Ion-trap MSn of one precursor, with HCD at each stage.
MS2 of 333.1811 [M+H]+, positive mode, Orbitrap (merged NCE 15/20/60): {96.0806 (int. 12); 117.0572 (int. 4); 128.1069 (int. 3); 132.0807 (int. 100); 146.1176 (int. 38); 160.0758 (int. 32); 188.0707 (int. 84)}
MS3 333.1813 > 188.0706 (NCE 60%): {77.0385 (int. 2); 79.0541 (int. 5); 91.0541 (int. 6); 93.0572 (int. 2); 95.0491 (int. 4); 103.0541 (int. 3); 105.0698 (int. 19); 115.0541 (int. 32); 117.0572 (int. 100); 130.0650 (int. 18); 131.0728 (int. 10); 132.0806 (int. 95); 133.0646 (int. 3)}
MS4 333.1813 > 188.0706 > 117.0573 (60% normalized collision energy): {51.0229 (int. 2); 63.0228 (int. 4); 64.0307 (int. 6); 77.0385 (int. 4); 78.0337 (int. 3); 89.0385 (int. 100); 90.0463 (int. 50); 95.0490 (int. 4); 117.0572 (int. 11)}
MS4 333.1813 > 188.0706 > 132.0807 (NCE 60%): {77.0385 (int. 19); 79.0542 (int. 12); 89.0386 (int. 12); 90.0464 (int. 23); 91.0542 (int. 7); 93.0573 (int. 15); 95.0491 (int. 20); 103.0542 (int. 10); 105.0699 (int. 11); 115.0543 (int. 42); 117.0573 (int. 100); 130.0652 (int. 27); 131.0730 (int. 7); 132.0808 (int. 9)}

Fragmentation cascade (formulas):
C18H25N2O4+ -(C7H15NO2)-> C11H10NO2+ -(C3H3O2)-> C8H7N+
C18H25N2O4+ -(C7H15NO2)-> C11H10NO2+ -(C2O2)-> C9H10N+
Formula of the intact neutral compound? C18H24N2O4
Predicted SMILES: COCC1(O)CCN(C(=O)CN2C(=O)CCc3ccccc32)CC1
